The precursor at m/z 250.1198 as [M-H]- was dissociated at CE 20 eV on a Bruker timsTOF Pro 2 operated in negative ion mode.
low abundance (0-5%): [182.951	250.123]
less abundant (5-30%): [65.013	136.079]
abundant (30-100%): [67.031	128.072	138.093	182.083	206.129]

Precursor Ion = C12H16N3O3-
Neutral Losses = CO2 (carbon dioxide) to 206.129
Formula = C12H17N3O3
Rdbe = 6
Smiles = O=C(O)CC1CCCN1C(=O)CCn1cccn1
